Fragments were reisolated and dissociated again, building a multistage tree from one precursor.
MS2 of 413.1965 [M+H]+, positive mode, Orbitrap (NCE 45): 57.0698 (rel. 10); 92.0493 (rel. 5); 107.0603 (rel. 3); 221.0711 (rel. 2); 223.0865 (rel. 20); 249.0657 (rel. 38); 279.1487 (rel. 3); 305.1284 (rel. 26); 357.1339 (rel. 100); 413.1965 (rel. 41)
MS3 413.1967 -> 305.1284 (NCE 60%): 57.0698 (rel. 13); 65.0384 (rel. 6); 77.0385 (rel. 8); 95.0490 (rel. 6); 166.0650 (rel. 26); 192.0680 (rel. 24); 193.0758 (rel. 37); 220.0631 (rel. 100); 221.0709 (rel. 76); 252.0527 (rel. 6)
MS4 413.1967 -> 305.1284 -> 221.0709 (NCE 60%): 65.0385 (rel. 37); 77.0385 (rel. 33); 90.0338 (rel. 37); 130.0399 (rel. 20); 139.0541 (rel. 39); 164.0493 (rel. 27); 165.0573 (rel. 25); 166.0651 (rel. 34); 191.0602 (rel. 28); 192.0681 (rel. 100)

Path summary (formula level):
C25H25N4O2+ -(C6H8N2)-> C19H17N2O2+ -(C5H8O)-> C14H9N2O+
What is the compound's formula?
C25H24N4O2
State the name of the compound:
4-[4-(2-METHYLPROPYL)-3-OXO-3,4-DIHYDROQUINOXALIN-2-YL]-N-[(PYRIDIN-4-YL)METHYL]BENZAMIDE
Can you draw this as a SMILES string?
CC(C)Cn1c(=O)c(-c2ccc(C(=O)NCc3ccncc3)cc2)nc2ccccc21
